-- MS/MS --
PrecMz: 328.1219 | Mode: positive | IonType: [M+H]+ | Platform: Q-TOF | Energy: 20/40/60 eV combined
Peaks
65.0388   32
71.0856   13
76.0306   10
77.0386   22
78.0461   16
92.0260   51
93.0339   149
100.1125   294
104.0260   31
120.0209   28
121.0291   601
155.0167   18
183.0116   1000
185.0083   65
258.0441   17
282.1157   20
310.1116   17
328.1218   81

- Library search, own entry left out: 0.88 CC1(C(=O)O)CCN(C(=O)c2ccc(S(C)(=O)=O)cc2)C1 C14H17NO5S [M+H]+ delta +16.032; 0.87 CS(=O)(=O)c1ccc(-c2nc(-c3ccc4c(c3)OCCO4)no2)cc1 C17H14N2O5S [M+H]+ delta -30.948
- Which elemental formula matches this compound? C15H21NO5S
- Composition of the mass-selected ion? C15H22NO5S+
- Key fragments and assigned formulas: 183.0116 C8H7O3S+, 104.0260 C7H4O+, 100.1125 C6H14N+, 93.0339 C6H5O+, 65.0388 C5H5+
- Substructure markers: 77.0386 = phenyl
- How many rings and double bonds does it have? 6
- Proposed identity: 2-[N-(2,2-dimethylpropyl)-1-(4-methanesulfonylphenyl)formamido]acetic acid
- Putative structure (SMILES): CC(C)(C)CN(CC(=O)O)C(=O)c1ccc(S(C)(=O)=O)cc1
